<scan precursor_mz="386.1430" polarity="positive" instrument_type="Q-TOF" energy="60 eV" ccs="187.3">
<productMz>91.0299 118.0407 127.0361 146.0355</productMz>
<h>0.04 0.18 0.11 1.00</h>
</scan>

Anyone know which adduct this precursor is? [M+H]+. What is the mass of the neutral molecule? 385.1350. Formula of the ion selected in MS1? C19H18F2N5O2+. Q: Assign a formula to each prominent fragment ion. 146.0355 C7H4N3O+, 127.0361 C7H5F2+. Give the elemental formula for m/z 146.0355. C7H4N3O+. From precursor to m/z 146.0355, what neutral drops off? C12H14F2N2O. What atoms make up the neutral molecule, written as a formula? C19H17F2N5O2. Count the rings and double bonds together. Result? 13. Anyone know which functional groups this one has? amide; lactam; benzene ring; pyrazole; pyrimidine; aryl fluoride. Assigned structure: O=C(NC1CCCN(Cc2ccc(F)cc2F)C1=O)c1cnn2cccnc12.
